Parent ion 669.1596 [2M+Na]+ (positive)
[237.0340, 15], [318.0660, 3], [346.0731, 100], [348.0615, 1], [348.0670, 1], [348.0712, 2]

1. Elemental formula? C16H13N5OS
2. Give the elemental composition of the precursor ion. C32H26N10NaO2S2+
3. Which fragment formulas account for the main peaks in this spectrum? 346.0731 C16H13N5NaOS+
4. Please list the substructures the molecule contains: thioether; benzene ring; pyridine; furan
5. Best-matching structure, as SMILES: c1coc(Cn2nnnc2SCc2ccc3ccccc3n2)c1
6. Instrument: Bruker timsTOF Pro 2
7. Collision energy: stepped 20/40/60 eV
8. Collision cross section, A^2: 245.6
